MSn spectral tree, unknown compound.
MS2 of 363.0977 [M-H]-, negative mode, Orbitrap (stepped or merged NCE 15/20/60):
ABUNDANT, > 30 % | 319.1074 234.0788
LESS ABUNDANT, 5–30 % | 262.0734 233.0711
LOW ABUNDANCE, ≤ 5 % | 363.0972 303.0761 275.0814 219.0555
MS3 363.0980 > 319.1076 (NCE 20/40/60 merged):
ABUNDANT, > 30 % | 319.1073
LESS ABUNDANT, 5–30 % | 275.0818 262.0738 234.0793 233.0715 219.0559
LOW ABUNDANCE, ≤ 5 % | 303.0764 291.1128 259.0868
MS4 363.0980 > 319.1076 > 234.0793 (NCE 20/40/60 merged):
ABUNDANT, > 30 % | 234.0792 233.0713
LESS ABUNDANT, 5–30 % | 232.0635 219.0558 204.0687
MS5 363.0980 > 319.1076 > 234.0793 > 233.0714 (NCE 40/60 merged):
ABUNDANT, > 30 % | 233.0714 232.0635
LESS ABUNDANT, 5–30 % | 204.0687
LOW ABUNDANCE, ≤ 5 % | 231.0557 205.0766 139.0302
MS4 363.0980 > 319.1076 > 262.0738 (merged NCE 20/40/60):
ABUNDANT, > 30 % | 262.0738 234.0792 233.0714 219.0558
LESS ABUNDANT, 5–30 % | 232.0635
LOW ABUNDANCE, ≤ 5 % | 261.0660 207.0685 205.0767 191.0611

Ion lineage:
C20H15N2O5- -(CO2)-> C19H15N2O3- -(C4H5O2)-> C15H10N2O- -(H)-> C15H9N2O-
C20H15N2O5- -(CO2)-> C19H15N2O3- -(C3H5O)-> C16H10N2O2-
Question: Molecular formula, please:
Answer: C20H16N2O5
Question: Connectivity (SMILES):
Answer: CCC1(O)C(=O)OCc2c1cc1n(c2=O)Cc2cc3c(O)cccc3nc2-1
Question: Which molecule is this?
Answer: 10-Hydroxycamptothecin
